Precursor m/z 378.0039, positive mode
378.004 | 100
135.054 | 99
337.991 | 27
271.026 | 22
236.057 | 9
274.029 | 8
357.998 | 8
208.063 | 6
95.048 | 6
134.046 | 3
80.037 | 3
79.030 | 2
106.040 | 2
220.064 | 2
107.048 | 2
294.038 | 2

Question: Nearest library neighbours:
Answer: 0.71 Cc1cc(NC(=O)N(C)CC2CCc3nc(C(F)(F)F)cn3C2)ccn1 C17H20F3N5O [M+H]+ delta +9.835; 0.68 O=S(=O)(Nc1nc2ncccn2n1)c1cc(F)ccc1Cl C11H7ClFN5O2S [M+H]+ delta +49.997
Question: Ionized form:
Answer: [M+H]+
Question: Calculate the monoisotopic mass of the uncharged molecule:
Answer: 376.9961
Question: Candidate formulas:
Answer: C12H7ClF3N5O2S (+1.4 ppm), C20H5F2NO3S (+2.1 ppm), C11H4F4N5O4P (+7.7 ppm); 156 CHNOPSFCl formulas within 10 ppm
Question: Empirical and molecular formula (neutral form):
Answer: C12H7ClF3N5O2S
Question: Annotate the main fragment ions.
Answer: 357.998 C12H7ClF2N5O2S+, 337.991 C12H6ClFN5O2S+, 134.046 C5H4N5+
Question: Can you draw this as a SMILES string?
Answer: O=S(=O)(Nc1nc2ncccn2n1)c1c(Cl)cccc1C(F)(F)F
Question: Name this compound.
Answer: 2-chloro-N-{[1,2,4]triazolo[1,5-a]pyrimidin-2-yl}-6-(trifluoromethyl)benzene-1-sulfonamide
Question: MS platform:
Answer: Bruker timsTOF Pro 2
Question: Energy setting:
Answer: stepped 20/40/60 eV
Question: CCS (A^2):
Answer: 170.0
